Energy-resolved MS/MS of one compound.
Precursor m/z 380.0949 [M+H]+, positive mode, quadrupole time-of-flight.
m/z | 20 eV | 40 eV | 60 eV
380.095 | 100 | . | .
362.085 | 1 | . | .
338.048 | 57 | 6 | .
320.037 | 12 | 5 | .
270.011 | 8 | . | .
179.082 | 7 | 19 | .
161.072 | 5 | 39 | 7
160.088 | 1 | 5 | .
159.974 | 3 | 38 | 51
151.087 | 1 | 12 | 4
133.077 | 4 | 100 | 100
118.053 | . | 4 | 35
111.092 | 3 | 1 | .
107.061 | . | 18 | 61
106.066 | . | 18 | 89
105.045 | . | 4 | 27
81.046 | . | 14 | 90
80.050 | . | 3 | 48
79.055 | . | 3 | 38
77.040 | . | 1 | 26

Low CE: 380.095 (C16H19ClN5O2S+) most intense. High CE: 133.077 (C8H9N2+) most intense.
Question: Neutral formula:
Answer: C16H18ClN5O2S
Question: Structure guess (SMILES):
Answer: CC(C)n1nccc1C1OCCCC1c1nc(-c2ncsc2Cl)no1
